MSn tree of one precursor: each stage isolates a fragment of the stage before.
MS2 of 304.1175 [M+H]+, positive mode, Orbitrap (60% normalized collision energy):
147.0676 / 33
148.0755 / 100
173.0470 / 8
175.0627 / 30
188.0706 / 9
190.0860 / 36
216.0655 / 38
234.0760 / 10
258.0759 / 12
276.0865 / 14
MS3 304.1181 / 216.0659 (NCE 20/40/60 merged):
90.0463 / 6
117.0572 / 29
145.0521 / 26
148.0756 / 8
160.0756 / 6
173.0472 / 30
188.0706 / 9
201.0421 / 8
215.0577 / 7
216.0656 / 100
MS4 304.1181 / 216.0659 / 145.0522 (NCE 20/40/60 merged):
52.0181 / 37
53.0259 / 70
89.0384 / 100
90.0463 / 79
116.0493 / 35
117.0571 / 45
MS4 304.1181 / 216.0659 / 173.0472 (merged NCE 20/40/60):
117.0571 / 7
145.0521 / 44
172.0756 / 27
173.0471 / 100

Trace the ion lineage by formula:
C16H18NO5+, minus C4H8O2 gives C12H10NO3+, minus C3H3O2 gives C9H7NO+
C16H18NO5+, minus C4H8O2 gives C12H10NO3+, minus C2H3O gives C10H7NO2+
Q: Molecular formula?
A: C16H17NO5
Q: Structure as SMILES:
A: Oc1cc(=O)n(-c2ccc(OC)cc2)c(C)c1C(=O)OCC
